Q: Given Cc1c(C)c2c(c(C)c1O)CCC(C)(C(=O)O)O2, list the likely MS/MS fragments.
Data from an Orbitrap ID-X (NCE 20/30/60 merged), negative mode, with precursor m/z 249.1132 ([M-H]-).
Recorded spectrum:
strong (>30%): 205.1230 [C13H17O2-] 249.1124 [C14H17O4-]
medium (5-30%): 85.0293 [C4H5O2-] 163.0764 [C10H11O2-] 176.0840 [C11H12O2-]
weak (<5%): 99.0451 [C5H7O2-] 190.0996 [C12H14O2-] 204.1151 [C13H16O2-]
